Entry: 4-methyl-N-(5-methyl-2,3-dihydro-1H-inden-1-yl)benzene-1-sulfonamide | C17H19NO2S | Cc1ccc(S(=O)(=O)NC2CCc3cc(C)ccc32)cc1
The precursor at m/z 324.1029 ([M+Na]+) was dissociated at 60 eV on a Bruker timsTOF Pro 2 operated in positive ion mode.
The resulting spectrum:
65.039 39
77.039 42 C6H5+
91.054 999 C7H7+
103.054 42 C8H7+
105.070 53 C8H9+
106.065 26
115.055 244
116.061 689 C9H8+
128.061 37
128.063 37
129.070 277 C10H9+
131.086 861 C10H11+
CCS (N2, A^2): 173.6
